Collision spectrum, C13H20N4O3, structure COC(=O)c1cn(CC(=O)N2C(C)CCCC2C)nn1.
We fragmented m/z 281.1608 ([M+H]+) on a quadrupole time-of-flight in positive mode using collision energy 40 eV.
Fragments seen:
179.0568[17] "C7H7N4O2+"
154.1233[3] "C9H16NO+"
153.0410[100] "C5H5N4O2+"
151.0618[8] "C6H7N4O+"
140.0457[19] "C5H6N3O2+"
126.1280[4] "C8H16N+"
123.0667[2] "C5H7N4+"
114.1279[6] "C7H16N+"
112.1125[37] "C7H14N+"
97.1013[3] "C7H13+"
97.0398[4]
96.0196[2] "C3H2N3O+"
95.0859[5] "C7H11+"
85.0400[6]
70.0294[3] "C3H4NO+"
69.0706[3] "C5H9+"
